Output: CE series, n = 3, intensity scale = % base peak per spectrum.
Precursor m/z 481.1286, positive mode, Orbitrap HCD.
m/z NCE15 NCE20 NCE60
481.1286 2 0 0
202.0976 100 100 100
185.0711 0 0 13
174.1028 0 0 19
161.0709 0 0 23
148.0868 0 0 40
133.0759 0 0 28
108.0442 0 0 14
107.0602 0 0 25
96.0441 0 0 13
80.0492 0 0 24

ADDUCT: [M+H]+
FRAGMENTS: 202.0976 C11H12N3O+; 185.0711 C11H9N2O+; 174.1028 C10H12N3+; 148.0868 C8H10N3+; 133.0759 C8H9N2+; 108.0442 C6H6NO+; 107.0602 C6H7N2+; 96.0441 C5H6NO+
FORMULA: C22H23ClF2N4O2S
CLASS: Pyrazolylpyridines
SMILES: Cc1nn(-c2ncccc2CO)cc1CN1CCC2(CC1)OCC(F)(F)c1cc(Cl)sc12
